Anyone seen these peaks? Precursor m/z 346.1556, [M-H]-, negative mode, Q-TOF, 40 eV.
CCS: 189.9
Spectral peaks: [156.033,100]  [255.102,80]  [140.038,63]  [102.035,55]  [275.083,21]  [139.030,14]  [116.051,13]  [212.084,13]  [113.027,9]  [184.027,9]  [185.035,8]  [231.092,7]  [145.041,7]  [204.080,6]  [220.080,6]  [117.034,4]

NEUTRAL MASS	347.1634
FORMULA	C21H21N3O2
SMILES	C(=O)(NC(Cc1ccccc1)C(=O)N1CCCC1)c1cccc(C#N)c1
